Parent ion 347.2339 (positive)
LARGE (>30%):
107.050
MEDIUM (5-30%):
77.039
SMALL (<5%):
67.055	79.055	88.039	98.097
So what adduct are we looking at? [M+H]+. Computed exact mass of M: 346.2256. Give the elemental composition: C20H30N2O3. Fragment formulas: 107.050 C7H7O+, 79.055 C6H7+, 77.039 C6H5+. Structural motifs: alcohol, urea, benzene ring. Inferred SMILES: CN(CC1CC(O)C1)C(=O)NCc1ccc(OC2CCCCC2)cc1. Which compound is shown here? 1-{[4-(cyclohexyloxy)phenyl]methyl}-3-[(3-hydroxycyclobutyl)methyl]-3-methylurea. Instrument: Bruker timsTOF Pro 2. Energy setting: 60 eV. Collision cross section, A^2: 196.4.
